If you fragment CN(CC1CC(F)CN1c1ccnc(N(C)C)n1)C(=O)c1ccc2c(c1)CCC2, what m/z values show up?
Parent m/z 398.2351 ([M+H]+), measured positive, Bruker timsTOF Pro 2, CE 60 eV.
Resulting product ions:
strong (>30%): 115.055 117.070 145.065
medium (5-30%): 91.055 122.072 189.114 203.130
weak (<5%): 95.061 97.077 109.064 223.136
